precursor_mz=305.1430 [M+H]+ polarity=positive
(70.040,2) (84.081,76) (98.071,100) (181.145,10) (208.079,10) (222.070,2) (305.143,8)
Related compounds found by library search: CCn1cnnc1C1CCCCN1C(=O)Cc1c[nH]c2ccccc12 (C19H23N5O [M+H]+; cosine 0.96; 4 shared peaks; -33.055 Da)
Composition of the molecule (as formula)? C15H20N4OS
Label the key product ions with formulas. 208.079 C11H14NOS+, 181.145 C9H17N4+, 98.071 C4H8N3+, 84.081 C5H10N+
What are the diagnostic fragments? 84.081 = tetrahydropyridinium (piperidine type)
Substance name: 1-[2-(4-ETHYL-4H-1,2,4-TRIAZOL-3-YL)PIPERIDIN-1-YL]-2-(THIOPHEN-3-YL)ETHAN-1-ONE
Best-matching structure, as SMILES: CCn1cnnc1C1CCCCN1C(=O)Cc1ccsc1
Instrument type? Orbitrap ID-X
CE: NCE 30%
